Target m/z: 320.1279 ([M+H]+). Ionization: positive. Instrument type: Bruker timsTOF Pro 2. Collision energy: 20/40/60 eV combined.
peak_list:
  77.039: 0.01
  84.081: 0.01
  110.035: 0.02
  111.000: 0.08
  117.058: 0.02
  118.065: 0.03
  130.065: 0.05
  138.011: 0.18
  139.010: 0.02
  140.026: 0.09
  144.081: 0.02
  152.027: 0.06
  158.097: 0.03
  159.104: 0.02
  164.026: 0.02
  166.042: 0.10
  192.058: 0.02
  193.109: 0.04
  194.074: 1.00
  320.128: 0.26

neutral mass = 319.1200
precursor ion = C15H19ClN5O+
fragments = 194.074 C11H13ClN+, 193.109 C9H13N4O+, 166.042 C9H9ClN+, 152.027 C8H7ClN+, 140.026 C7H7ClN+, 138.011 C7H5ClN+, 130.065 C9H8N+, 111.000 C6H4Cl+
formula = C15H18ClN5O
rdbe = 9
groups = amide; aniline nitrogen; benzene ring; piperidine; aryl chloride
smiles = Cc1n[nH]nc1C(=O)NC1CCCN(c2ccccc2Cl)C1
